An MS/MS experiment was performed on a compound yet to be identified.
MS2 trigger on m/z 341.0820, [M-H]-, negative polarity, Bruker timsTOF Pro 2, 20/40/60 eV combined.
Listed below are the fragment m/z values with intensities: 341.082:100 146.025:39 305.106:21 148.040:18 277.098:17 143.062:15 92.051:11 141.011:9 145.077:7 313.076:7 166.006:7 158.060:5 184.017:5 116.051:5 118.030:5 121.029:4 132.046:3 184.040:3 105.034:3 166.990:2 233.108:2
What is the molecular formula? C17H15ClN4O2
Structure, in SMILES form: O=C(Cc1ccc(O)cc1Cl)NCc1cn(-c2ccccc2)nn1
